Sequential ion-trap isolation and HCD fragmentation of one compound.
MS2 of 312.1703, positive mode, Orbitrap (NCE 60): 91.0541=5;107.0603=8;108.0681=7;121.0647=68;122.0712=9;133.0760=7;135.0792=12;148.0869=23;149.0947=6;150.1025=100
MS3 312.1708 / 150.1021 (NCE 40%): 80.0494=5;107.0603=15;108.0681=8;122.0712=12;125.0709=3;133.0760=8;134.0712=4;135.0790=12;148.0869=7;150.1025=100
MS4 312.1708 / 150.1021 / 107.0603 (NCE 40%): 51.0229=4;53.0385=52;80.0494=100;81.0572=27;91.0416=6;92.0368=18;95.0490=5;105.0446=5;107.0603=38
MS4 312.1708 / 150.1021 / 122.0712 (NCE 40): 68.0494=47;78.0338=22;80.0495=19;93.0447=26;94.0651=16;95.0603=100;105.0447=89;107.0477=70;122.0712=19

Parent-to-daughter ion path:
C18H22N3O2+, minus C10H10O2 gives C8H12N3+, minus C2H5N gives C6H7N2+
C18H22N3O2+, minus C10H10O2 gives C8H12N3+, minus C2H4 gives C6H8N3+
ADDUCT	[M+H]+
FORMULA	C18H21N3O2
SMILES	c1cc(CCC(=O)N2CCNc3ncc(C)cc32)ccc1OC
